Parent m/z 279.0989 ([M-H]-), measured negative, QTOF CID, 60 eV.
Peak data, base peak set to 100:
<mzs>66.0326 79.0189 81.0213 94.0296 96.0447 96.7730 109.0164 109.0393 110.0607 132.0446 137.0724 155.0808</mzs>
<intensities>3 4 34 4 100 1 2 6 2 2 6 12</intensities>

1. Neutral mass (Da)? 280.1059
2. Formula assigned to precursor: C13H15N2O5-
3. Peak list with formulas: 155.0808 C7H11N2O2-; 137.0724 C7H9N2O-; 96.0447 C5H6NO-
4. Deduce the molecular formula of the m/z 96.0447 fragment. C5H6NO-
5. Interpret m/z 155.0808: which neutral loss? C6H4O3
6. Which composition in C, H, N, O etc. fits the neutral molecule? C13H16N2O5
7. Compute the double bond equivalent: 7
8. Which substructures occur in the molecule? carboxylic acid, amide, lactam, furan
9. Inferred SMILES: CN1CCC(C(=O)NCc2ccc(C(=O)O)o2)CC1=O
